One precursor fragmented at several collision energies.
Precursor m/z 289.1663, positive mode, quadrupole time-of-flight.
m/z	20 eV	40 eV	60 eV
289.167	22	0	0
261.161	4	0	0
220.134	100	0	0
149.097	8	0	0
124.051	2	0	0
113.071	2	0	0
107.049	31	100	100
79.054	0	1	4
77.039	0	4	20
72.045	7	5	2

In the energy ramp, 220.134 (C13H18NO2+) starts as the base peak and 107.049 (C7H7O+) ends as it.
Adduct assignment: [M+H]+
Molecular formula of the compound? C15H20N4O2
Common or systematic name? N-[4-(4-hydroxyphenyl)butan-2-yl]-3-(1H-1,2,3-triazol-1-yl)propanamide
Connectivity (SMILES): CC(CCc1ccc(O)cc1)NC(=O)CCn1ccnn1
